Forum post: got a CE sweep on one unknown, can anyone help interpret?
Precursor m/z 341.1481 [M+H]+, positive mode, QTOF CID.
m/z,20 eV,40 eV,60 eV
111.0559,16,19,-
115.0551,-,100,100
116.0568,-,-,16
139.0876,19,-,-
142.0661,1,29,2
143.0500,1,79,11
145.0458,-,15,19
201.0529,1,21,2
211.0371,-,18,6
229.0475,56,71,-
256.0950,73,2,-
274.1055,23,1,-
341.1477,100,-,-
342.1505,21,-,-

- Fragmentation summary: 274.1055 C13H15F3NO2+, 256.0950 C13H13F3NO+, 229.0475 C11H8F3O2+, 211.0371 C11H6F3O+, 201.0529 C10H8F3O+, 145.0458 C7H7F2O+
- Anyone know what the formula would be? C17H19F3N2O2
- Output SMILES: CCN(CC(C)C#N)C(=O)C1CC1c1ccccc1OC(F)(F)F
